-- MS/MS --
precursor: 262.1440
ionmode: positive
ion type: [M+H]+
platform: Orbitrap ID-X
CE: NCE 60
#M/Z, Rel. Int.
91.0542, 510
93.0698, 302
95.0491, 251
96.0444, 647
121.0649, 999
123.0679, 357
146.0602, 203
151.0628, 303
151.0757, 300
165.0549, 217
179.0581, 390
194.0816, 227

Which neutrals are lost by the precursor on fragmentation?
C5H8 (isoprene (C5H8)) to 194.0816
What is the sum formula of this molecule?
C15H19NO3
Give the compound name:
Zinnimidine
Any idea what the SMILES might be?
COc1c(C)c(OCC=C(C)C)cc2c1CNC2=O
Taxa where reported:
Alternaria porri, Alternaria cichorii
